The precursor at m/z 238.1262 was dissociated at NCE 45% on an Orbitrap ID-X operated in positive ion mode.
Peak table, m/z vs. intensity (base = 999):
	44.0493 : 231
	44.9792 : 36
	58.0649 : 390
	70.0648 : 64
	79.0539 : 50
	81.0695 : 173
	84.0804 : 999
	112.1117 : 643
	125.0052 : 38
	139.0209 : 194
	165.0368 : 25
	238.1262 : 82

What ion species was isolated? [M+H]+
What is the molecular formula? C13H19NOS
In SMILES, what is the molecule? c1cc(O)ccc1SCCC1CCCN1C
